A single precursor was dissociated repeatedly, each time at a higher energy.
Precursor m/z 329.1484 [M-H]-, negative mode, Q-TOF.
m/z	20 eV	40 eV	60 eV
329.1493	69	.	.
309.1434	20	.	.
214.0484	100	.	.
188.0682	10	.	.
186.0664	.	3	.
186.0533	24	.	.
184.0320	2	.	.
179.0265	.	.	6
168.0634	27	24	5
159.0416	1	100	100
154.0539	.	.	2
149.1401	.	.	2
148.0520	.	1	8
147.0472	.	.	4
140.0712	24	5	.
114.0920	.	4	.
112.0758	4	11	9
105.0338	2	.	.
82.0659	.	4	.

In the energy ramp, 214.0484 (C10H7F3NO-) starts as the base peak and 159.0416 (C8H6F3-) ends as it.
formula: C16H21F3N2O2
smiles: Cc1cc(C(F)(F)F)ccc1CNC(=O)NC1CCC(CO)C1
name: 3-[(1S,3R)-3-(hydroxymethyl)cyclopentyl]-1-{[2-methyl-4-(trifluoromethyl)phenyl]methyl}urea
